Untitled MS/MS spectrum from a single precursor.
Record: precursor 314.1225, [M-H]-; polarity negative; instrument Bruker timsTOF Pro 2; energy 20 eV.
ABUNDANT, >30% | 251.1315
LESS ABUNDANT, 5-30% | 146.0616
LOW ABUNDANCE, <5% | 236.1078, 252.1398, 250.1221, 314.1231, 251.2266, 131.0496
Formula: C18H21NO2S. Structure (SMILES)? Cc1ccc(CC(=O)Nc2cccc(CS(C)=O)c2C)cc1.
